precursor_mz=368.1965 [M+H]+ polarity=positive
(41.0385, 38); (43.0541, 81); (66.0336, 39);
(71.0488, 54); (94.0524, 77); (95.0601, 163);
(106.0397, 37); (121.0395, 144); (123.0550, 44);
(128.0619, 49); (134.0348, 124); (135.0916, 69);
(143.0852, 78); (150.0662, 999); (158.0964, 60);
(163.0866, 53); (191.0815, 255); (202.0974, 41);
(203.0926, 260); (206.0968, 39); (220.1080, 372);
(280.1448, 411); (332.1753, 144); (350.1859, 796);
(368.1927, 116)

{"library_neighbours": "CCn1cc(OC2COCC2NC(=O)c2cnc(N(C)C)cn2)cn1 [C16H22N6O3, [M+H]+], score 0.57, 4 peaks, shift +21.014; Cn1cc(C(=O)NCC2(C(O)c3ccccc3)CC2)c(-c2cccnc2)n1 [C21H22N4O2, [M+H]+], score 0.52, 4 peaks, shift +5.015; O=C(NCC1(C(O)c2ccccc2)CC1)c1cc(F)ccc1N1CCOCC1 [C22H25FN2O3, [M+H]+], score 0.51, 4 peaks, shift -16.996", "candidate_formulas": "C9H25F4N9S (+0.7 ppm), C21H25N3O3 (-1.0 ppm), C12H27FN7O3P (-1.3 ppm), C15H26N7O2P (+1.8 ppm), C11H26ClF4N7 (+4.9 ppm); 24 CHNOPSFCl formulas within 5 ppm", "formula": "C21H25N3O3", "fragments": "350.1859 C21H24N3O2+; 332.1753 C21H22N3O+; 280.1448 C17H18N3O+; 220.1080 C11H14N3O2+; 191.0815 C10H11N2O2+; 150.0662 C7H8N3O+; 121.0395 C6H5N2O+; 95.0601 C5H7N2+", "rdbe": "11", "groups": "amide, alcohol, benzene ring, pyridine, piperidine", "smiles": "CC(C)C(=O)Nc1cc(C(=O)N2CCC(O)(c3ccccc3)CC2)ccn1", "instrument": "Orbitrap ID-X", "collision_energy": "NCE 20/30/60 merged"}
